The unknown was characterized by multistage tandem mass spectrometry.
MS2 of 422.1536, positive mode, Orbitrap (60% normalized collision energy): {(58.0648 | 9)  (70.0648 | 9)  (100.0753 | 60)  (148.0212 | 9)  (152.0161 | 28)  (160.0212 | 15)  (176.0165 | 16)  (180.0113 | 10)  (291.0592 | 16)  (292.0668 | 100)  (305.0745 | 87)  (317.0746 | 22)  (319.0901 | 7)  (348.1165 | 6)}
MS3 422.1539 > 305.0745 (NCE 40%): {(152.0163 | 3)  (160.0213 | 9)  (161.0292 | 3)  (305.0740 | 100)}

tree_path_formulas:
C23H24N3O3S+ -(C5H11NO2)-> C18H13N2OS+
PRECURSOR_TYPE: [M+H]+
What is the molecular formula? C23H23N3O3S
Enter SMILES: ON=c1cc(-c2cc3sccc3cn2)oc2ccc(CCCN3CCOCC3)cc12
Which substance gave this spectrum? Foliglurax
